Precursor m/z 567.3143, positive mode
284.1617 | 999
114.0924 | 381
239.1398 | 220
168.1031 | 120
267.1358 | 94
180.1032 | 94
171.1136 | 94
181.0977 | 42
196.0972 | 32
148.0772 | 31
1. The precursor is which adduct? [2M+H]+
2. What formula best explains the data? C13H21N3O4
3. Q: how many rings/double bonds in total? 5
4. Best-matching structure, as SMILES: COCC1(C(N)=O)CCCN1C(=O)C1CN(C(C)=O)C1
5. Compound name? 1-(1-acetylazetidine-3-carbonyl)-2-(methoxymethyl)pyrrolidine-2-carboxamide
6. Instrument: Bruker timsTOF Pro 2
7. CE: 20/40/60 eV combined
8. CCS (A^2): 229.4
